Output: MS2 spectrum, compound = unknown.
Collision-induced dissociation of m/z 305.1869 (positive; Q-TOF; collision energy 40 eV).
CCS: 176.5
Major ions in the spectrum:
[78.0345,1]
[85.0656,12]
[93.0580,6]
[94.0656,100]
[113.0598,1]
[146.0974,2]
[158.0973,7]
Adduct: [M+H]+
Neutral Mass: 304.1787
Precursor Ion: C17H25N2O3+
Fragments: 158.0973 C11H12N+, 94.0656 C6H8N+, 85.0656 C5H9O+
Formula: C17H24N2O3
Rdbe: 7
Groups: amide; alcohol; pyridine; piperidine
Smiles: CC1(C(=O)N2CCC(O)(Cc3ccncc3)CC2)CCOC1
